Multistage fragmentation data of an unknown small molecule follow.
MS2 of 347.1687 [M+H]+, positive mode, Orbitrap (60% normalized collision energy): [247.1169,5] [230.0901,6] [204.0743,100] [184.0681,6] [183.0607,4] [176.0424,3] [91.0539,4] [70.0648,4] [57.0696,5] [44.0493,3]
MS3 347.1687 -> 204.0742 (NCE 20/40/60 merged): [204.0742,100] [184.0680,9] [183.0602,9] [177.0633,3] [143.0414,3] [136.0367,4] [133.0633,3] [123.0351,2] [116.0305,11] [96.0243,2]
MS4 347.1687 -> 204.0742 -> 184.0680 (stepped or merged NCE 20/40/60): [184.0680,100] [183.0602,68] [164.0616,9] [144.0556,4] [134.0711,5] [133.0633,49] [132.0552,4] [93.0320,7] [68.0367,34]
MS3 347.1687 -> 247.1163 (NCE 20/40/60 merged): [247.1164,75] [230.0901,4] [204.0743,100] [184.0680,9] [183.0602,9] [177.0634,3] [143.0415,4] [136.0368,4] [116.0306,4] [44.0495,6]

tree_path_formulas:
C15H22F3N4O2+ -(C7H13NO2)-> C8H9F3N3+ -(FH)-> C8H8F2N3+
C15H22F3N4O2+ -(C5H8O2)-> C10H14F3N4+
FORMULA	C15H21F3N4O2
SMILES	Cc1cc(C(F)(F)F)nc(N2CCN(C(=O)OC(C)(C)C)CC2)n1
